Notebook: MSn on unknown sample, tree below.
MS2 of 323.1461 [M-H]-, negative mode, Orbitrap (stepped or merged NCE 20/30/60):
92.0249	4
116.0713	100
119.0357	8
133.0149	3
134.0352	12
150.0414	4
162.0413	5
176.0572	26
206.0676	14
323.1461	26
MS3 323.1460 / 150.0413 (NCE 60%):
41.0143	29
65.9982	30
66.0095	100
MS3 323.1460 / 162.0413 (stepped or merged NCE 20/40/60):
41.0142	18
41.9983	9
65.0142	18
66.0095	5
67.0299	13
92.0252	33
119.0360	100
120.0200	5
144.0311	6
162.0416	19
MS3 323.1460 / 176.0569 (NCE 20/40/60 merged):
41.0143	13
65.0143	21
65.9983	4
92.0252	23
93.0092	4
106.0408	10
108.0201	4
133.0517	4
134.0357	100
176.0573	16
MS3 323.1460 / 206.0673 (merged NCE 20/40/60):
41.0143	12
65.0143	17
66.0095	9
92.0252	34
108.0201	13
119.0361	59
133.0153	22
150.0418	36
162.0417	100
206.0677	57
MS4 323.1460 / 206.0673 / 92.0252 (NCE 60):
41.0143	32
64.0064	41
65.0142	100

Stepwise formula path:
C13H19N6O4-, minus C8H15NO3 gives C5H4N5O-
C13H19N6O4-, minus C7H15NO3 gives C6H4N5O-
C13H19N6O4-, minus C6H13NO3 gives C7H6N5O-
C13H19N6O4-, minus C5H11NO2 gives C8H8N5O2-
1. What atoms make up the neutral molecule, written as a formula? C13H20N6O4
2. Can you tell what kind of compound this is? Amino acids, peptides, and analogues
3. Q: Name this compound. Valacyclovir
4. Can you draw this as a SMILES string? CC(C)C(N)C(=O)OCCOCn1cnc2c(=O)nc(N)[nH]c21
